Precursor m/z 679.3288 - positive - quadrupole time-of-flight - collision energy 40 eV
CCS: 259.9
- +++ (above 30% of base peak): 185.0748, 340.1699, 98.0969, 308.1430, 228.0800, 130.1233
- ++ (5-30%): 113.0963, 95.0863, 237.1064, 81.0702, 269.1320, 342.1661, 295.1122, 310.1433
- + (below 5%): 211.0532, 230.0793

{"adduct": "[2M+H]+", "formula": "C16H25N3O3S", "fragments": "308.1430 C15H22N3O2S+; 185.0748 C8H13N2OS+; 98.0969 C6H12N+", "groups": "amide, methoxy, urea, thiophene", "smiles": "COCCC1(CNC(=O)Nc2cc(C(=O)NCC)sc2C)CC1"}
